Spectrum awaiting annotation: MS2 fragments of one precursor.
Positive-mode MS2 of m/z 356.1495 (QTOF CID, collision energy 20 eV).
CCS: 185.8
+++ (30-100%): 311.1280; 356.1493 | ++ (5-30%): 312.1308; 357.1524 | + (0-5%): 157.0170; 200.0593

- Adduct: [M+H]+
- Formula, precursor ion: C15H23ClN5O3+
- What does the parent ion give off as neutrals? CH3NO (formamide (or NH3 + CO)) to 311.1280
- Determine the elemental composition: C15H22ClN5O3
- Ring/double-bond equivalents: 7
- Predicted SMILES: Cc1c(Cl)c(C(=O)N2CCN(C3(C(N)=O)CCOC3)CC2)nn1C
